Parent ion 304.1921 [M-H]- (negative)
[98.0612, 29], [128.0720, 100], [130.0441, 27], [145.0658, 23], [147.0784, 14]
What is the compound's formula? C18H27NO3
Annotate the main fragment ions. 145.0658 C10H9O-; 128.0720 C6H10NO2-; 98.0612 C5H8NO-
Interpret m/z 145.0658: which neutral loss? C8H17NO2
Which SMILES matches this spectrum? CC(O)C(C)(CNC(=O)C1CCOCC1)Cc1ccccc1
Instrument: Bruker timsTOF Pro 2
Collision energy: 60 eV
CCS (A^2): 177.0
